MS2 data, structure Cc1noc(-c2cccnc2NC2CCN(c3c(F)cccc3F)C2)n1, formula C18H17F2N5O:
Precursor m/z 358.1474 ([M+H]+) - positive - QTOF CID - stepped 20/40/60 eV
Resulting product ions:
[m/z=118.053 | y=16.9 / m/z=120.025 | y=5.1 / m/z=140.031 | y=28.4 / m/z=142.047 | y=11.9 / m/z=144.056 | y=4.7 / m/z=160.051 | y=7.1 / m/z=182.078 | y=17.8 / m/z=201.078 | y=50.8 / m/z=229.109 | y=5.0 / m/z=358.148 | y=100.0]
